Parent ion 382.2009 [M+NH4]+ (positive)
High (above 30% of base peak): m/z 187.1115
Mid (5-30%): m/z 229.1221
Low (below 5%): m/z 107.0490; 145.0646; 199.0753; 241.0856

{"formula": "C23H24O4", "fragments": "229.1221 C15H17O2+; 199.0753 C13H11O2+; 187.1115 C13H15O+; 107.0490 C7H7O+", "name": "cyclofenil", "smiles": "CC(=O)Oc1ccc(C(=C2CCCCC2)c2ccc(OC(C)=O)cc2)cc1", "instrument": "Orbitrap ID-X", "collision_energy": "NCE 30%"}
